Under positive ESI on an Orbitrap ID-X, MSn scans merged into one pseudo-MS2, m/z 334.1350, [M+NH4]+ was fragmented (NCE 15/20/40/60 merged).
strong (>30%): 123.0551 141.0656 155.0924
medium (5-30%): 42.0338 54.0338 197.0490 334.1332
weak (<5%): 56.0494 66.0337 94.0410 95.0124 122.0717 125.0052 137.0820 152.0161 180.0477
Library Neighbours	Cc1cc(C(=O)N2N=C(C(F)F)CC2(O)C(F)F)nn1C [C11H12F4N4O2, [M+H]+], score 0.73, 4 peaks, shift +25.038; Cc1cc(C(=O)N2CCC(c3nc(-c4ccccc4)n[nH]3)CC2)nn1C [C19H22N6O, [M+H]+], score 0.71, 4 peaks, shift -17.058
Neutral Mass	316.1012
Candidate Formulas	C20H13FN2O (-0.1 ppm), C14H21ClN2O2S (-0.2 ppm), C7H21ClN8S2 (-2.3 ppm), C23H12N2 (+3.6 ppm), C9H16ClF3N6O (-4.6 ppm); 31 CHNOPSFCl formulas within 5 ppm
Formula	C14H21ClN2O2S
Fragments	54.0338 C3H4N+, 42.0338 C2H4N+
